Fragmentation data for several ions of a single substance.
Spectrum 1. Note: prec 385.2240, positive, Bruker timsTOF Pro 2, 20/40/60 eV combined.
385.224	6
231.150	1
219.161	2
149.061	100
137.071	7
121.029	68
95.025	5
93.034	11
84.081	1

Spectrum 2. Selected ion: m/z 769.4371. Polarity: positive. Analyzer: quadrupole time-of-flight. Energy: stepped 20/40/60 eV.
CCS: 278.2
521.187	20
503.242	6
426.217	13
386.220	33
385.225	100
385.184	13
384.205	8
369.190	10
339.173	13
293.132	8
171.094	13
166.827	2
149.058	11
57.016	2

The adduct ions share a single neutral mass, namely 384.2167 from 385.2240 as [M+H]+, 384.2149 from 769.4371 as [2M+H]+.
Formula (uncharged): C21H28N4O3. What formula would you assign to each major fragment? from the [2M+H]+ precursor, 385.225 C21H29N4O3+, 369.190 C20H25N4O3+. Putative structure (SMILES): CCCn1cc(C(=O)NC2CCN(C(=O)c3ccc(OCC)cc3)CC2)cn1.
